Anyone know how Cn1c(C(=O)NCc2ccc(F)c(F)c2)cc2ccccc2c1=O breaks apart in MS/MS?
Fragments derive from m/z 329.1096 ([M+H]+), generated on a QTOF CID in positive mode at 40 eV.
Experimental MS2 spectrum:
|| Mass || RA ||
|| 119.0497 || 3 ||
|| 127.0358 || 100 ||
|| 131.0497 || 3 ||
|| 145.0528 || 6 ||
|| 158.0608 || 13 ||
|| 160.0760 || 14 ||
|| 186.0552 || 2 ||
|| 329.1102 || 13 ||
CCS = 249.0
